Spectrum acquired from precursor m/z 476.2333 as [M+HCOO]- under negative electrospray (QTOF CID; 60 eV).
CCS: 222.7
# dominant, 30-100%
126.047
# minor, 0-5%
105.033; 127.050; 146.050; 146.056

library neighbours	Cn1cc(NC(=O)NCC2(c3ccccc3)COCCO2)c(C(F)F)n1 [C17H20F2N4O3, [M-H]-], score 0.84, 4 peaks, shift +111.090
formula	C19H31F2N5O4
fragments	126.047 C5H5FN3-
groups	methoxy; urea; carbamate; piperidine; pyrazole
smiles	COCC1(CNC(=O)Nc2cn(C)nc2C(F)F)CCN(C(=O)OC(C)(C)C)CC1
